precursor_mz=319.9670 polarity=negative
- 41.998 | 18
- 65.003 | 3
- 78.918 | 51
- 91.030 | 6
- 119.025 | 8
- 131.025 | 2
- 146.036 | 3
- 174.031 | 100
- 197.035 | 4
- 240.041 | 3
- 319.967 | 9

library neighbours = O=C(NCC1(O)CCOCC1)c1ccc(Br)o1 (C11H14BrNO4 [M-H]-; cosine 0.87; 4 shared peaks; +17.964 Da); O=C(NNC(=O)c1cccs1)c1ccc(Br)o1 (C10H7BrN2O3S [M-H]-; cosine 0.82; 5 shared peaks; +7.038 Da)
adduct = [M-H]-
neutral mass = 320.9749
formula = C12H8BrN3O3
fragments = 240.041 C12H6N3O3-; 174.031 C8H4N3O2-; 78.918 Br-; 41.998 CNO-
diagnostic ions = 78.918 = bromide, 41.998 = cyanate
groups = amide; benzene ring; furan; imidazole; aryl bromide
smiles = O=C(Nc1ccc2[nH]c(=O)[nH]c2c1)c1ccc(Br)o1
instrument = Orbitrap ID-X, MSn scans merged into one pseudo-MS2
collision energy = stepped or merged NCE 20/30/40/60
